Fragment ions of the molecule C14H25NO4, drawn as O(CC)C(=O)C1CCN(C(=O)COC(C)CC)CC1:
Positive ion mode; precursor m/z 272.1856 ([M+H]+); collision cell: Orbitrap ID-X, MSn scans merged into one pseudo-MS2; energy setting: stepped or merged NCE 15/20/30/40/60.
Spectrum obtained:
216.1232 (100, C10H18NO4+), 84.0807 (52, C5H10N+), 142.0862 (38, C7H12NO2+), 112.0756 (34, C6H10NO+), 170.0812 (27, C8H12NO3+), 158.1175 (19, C8H16NO2+), 272.1860 (13, C14H26NO4+), 56.0495 (12, C3H6N+)
